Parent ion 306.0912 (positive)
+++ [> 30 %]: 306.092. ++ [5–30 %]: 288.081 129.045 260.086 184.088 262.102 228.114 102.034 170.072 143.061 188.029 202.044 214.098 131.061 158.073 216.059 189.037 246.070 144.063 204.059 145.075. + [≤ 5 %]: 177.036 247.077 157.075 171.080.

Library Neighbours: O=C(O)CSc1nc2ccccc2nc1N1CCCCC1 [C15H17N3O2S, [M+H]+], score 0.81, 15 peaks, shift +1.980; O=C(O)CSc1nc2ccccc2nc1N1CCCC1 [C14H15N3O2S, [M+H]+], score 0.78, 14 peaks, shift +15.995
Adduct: [M+H]+
Formula: C14H15N3O3S
Groups: carboxylic acid; thioether; benzene ring; morpholine
Smiles: O=C(O)CSc1nc2ccccc2nc1N1CCOCC1
Instrument: Bruker timsTOF Pro 2
Collision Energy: 20/40/60 eV combined
Ccs: 166.6
